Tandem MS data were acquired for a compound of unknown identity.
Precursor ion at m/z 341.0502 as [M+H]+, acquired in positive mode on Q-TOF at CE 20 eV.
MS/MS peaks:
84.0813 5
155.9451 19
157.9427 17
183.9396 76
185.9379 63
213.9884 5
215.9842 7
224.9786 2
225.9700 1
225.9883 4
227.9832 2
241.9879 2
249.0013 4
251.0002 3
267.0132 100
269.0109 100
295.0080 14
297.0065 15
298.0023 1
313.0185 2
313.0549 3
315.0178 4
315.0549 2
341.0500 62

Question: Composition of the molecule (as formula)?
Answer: C14H17BrN2O3
Question: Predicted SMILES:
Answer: N(C(=O)c1ccc(Br)cn1)(C1CC1)C(C)C(=O)OCC
Question: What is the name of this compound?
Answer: ethyl 2-[1-(5-bromopyridin-2-yl)-N-cyclopropylformamido]propanoate
